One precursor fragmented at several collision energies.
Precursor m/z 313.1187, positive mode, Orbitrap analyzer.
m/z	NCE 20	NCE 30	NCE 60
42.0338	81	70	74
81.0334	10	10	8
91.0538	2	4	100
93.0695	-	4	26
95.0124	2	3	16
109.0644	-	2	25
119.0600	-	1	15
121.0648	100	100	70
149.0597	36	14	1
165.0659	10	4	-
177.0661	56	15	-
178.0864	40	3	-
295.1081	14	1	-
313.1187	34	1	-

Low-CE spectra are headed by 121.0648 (C8H9O+); high-CE spectra are headed by 91.0538 (C7H7+).
Adduct: [M+H]+
Fragments: 295.1081 C17H15N2O3+; 178.0864 C10H12NO2+; 177.0661 C9H9N2O2+; 149.0597 C9H9O2+; 121.0648 C8H9O+; 119.0600 C7H7N2+; 109.0644 C7H9O+; 93.0695 C7H9+
Formula: C17H16N2O4
Smiles: Cc1ccccc1OCC(=O)NCc1cc(-c2ccco2)on1
